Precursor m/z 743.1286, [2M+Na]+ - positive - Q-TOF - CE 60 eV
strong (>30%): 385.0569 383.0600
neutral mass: 360.0699
formula: C18H17ClN2O2S
precursor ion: C36H34Cl2N4NaO4S2+
